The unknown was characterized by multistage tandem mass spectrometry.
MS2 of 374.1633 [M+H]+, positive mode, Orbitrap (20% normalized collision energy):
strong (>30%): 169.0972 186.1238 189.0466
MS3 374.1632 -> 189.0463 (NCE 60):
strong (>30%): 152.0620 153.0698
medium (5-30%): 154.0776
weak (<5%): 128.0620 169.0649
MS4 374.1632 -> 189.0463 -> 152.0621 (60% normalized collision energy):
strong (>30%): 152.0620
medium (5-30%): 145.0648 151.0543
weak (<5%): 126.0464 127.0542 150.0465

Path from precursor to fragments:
C20H25ClN3O2+ -(C8H15N3O2)-> C12H10Cl+ -(ClH2)-> C12H8+
{"formula": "C20H24ClN3O2", "smiles": "CNC(=O)C1CCCN(C(=O)NC(C)c2ccc(Cl)c3ccccc23)C1"}
